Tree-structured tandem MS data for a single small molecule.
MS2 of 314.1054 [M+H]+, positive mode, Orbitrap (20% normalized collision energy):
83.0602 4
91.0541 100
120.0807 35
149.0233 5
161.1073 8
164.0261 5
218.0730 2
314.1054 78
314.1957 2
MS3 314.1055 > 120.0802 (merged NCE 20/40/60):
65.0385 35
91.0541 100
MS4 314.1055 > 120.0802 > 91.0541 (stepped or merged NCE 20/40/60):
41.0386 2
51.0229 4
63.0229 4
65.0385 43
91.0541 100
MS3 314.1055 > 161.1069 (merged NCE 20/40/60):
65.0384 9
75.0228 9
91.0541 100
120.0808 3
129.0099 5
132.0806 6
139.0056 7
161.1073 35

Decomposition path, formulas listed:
C17H17ClN3O+ -(C9H7ClN2O)-> C8H10N+ -(CH3N)-> C7H7+
C17H17ClN3O+ -(C7H4ClNO)-> C10H13N2+
- Composition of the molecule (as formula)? C17H16ClN3O
- Give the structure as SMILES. N#CCCN(Cc1ccccc1)C(=O)Nc1ccc(Cl)cc1
